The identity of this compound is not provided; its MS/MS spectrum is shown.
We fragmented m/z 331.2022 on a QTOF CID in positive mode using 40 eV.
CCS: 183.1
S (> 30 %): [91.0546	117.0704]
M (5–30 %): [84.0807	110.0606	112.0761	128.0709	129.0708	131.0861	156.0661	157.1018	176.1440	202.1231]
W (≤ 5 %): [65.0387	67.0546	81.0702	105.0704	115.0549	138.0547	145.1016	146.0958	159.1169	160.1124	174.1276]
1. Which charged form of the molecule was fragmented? [M+H]+
2. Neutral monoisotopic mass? 330.1943
3. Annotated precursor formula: C19H27N2O3+
4. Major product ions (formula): 202.1231 C13H16NO+; 176.1440 C12H18N+; 131.0861 C10H11+; 128.0709 C6H10NO2+; 117.0704 C9H9+; 110.0606 C6H8NO+; 91.0546 C7H7+; 84.0807 C5H10N+
5. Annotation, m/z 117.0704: C9H9+
6. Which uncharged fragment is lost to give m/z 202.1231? C6H11NO2
7. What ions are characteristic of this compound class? 91.0546 = benzyl/tropylium, 84.0807 = tetrahydropyridinium (piperidine type)
8. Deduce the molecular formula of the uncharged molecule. C19H26N2O3
9. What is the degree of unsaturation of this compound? 8
10. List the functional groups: carboxylic acid, urea, benzene ring, piperidine
11. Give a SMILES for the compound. O=C(O)C1CCN(C(=O)N2CCC(Cc3ccccc3)CC2)CC1
12. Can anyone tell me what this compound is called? 1-(4-benzylpiperidine-1-carbonyl)piperidine-4-carboxylic acid
